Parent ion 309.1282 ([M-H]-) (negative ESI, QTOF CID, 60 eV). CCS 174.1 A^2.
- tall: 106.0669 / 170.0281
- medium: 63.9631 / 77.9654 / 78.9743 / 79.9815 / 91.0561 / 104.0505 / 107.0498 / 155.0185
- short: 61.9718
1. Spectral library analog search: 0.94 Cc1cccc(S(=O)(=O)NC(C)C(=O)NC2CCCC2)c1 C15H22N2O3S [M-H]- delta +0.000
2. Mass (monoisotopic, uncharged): 310.1351
3. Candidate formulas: C15H22N2O3S (+1.2 ppm), C12H23FN2O4S (-2.5 ppm), C12H21ClF2N4O (-5.5 ppm), C14H25Cl2FN2 (-7.8 ppm), C11H24ClN4O2P (+9.5 ppm); 38 CHNOPSFCl formulas within 10 ppm
4. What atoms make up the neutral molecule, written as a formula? C15H22N2O3S
5. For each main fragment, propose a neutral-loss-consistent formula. 170.0281 C7H8NO2S-; 106.0669 C7H8N-; 78.9743 HNO2S-
6. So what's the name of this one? N-ethyl-1-(4-methylbenzenesulfonamido)cyclopentane-1-carboxamide
7. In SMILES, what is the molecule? CCNC(=O)C1(NS(=O)(=O)c2ccc(C)cc2)CCCC1
